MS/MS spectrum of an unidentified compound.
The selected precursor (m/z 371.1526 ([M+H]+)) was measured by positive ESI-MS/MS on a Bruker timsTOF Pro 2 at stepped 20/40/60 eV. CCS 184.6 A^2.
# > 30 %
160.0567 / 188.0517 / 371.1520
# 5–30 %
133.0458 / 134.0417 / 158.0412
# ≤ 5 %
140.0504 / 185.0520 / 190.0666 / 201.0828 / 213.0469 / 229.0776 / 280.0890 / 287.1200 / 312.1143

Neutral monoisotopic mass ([M+H]+): 371.1526 - 1.0073 = 370.1453 Da
Taking C19H19FN4O3 from the 88 candidates at 10 ppm (+3.3 ppm error, RDBE 12).
Fragment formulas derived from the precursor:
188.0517 C11H7FNO+, loss of C8H13N3O2
160.0567 C10H7FN+, loss of C9H13N3O3
158.0412 C10H5FN+, loss of C9H15N3O3
Bond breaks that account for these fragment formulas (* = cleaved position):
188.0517 *C(=O)c1cc2ccc(F)cc2nc1C
160.0567 *c1cc2ccc(F)cc2nc1C
158.0412 *c1cc2ccc(F)cc2nc1C
Spectrum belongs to 7-fluoro-3-[(2R,4S)-4-methoxy-2-(5-methyl-1,3,4-oxadiazol-2-yl)pyrrolidine-1-carbonyl]-2-methylquinoline (C19H19FN4O3); structure given as COC1CC(c2nnc(C)o2)N(C(=O)c2cc3ccc(F)cc3nc2C)C1.
